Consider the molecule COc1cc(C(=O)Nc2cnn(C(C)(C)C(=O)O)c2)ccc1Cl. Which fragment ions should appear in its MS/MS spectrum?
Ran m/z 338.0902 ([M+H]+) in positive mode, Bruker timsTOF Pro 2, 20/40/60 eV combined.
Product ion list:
strong (>30%): 169.006 [C8H6ClO2+] 292.085 [C14H15ClN3O2+] 338.091 [C15H17ClN3O4+]
medium (5-30%): 77.039 [C6H5+] 111.000 [C6H4Cl+] 125.987 141.011 [C7H6ClO+] 252.054 [C11H11ClN3O2+]
weak (<5%): 110.036 [C4H4N3O+] 113.016 [C6H6Cl+]
Ion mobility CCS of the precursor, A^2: 186.2
